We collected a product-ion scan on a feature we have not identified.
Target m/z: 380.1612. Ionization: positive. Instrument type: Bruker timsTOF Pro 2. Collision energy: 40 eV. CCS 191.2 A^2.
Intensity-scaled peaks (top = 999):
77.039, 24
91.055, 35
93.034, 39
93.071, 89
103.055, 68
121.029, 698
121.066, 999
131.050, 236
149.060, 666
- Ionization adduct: [M+H]+
- Deduce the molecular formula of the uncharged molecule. C21H21N3O4
- Name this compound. 4-(2-ethoxybenzoyl)-3-(3-phenyl-1,2,4-oxadiazol-5-yl)morpholine
- Can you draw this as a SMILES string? CCOc1ccccc1C(=O)N1CCOCC1c1nc(-c2ccccc2)no1
